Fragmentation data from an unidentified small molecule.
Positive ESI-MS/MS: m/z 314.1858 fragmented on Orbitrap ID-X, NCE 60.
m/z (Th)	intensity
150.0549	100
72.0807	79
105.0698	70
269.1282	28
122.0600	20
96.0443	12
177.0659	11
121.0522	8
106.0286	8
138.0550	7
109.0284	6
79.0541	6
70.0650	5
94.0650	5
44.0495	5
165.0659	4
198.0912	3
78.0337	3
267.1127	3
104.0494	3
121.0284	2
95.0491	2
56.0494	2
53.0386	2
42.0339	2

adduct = [M+H]+
neutral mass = 313.1790
formula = C18H23N3O2
groups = amide; tertiary amine; benzene ring; pyridine
name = 1-[2-(DIMETHYLAMINO)ETHYL]-N-[(3-METHYLPHENYL)METHYL]-6-OXO-1,6-DIHYDROPYRIDINE-3-CARBOXAMIDE
smiles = Cc1cccc(CNC(=O)c2ccc(=O)n(CCN(C)C)c2)c1
